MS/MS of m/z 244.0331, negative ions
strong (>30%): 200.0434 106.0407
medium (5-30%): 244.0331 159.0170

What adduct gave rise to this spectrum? [M-H]-
Based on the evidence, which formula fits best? C9H6F3N3O2
For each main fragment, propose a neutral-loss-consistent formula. 200.0434 C8H5F3N3-
Which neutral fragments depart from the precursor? CO2 (carbon dioxide) to 200.0434
Structure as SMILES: c1(C)cc2nc(C(=O)O)cc(C(F)(F)F)n2n1
Instrument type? Orbitrap ID-X
Which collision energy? 20% (normalized)
